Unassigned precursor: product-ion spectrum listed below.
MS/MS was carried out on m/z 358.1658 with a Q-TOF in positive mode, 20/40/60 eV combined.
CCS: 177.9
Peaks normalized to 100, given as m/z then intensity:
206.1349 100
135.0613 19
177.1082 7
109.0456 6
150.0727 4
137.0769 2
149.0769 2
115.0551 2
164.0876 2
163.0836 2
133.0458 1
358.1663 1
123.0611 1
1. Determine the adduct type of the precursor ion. [M+H]+
2. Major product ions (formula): 206.1349 C13H17FN+; 177.1082 C12H14F+; 150.0727 C9H9FN+; 135.0613 C9H8F+; 109.0456 C7H6F+
3. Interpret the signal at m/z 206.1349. C13H17FN+
4. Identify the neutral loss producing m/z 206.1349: C3H3F3N4
5. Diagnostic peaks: 109.0456 = fluorobenzyl
6. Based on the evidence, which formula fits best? C16H19F4N5
7. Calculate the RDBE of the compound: 8
8. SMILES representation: CC1(C)C(c2ccccc2F)CCN1Cc1nnnn1CC(F)(F)F
9. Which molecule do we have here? 5-{[3-(2-fluorophenyl)-2,2-dimethylpyrrolidin-1-yl]methyl}-1-(2,2,2-trifluoroethyl)-1H-1,2,3,4-tetrazole
